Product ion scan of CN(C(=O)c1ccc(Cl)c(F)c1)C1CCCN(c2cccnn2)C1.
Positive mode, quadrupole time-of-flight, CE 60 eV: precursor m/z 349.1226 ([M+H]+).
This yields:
79.0301=7%
80.0504=8%
81.0456=31%
93.0454=7%
94.0529=9%
96.0563=9%
106.0528=4%
107.0610=23%
108.0561=100%
108.9845=11%
117.0452=5%
120.0563=62%
128.9907=87%
132.0566=5%
133.0638=10%
134.0720=80%
145.0767=3%
156.9885=79%
162.1034=55%
170.0176=8%
CCS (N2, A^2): 180.1
